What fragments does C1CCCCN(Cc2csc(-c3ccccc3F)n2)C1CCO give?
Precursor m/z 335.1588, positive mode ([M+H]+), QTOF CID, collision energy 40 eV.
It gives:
70.9960 4
112.1129 6 C7H14N+
122.0406 6
142.1232 3 C8H16NO+
165.0173 2
192.0282 100 C10H7FNS+
